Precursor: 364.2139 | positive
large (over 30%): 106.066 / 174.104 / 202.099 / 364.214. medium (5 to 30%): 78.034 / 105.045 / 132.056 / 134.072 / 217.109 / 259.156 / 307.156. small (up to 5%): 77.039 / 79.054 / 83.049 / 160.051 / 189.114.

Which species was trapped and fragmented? [M+H]+. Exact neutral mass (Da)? 363.2059. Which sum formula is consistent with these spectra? C21H25N5O. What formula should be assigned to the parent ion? C21H26N5O+. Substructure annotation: amide, pyridine, pyrazole. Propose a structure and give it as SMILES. Cc1cc(C(=O)N(C2CC2)C(C)c2ccccn2)c2cnn(C(C)C)c2n1. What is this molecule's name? N-cyclopropyl-6-methyl-1-(propan-2-yl)-N-[1-(pyridin-2-yl)ethyl]-1H-pyrazolo[3,4-b]pyridine-4-carboxamide. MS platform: Bruker timsTOF Pro 2. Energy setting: stepped 20/40/60 eV. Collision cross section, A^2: 194.6.
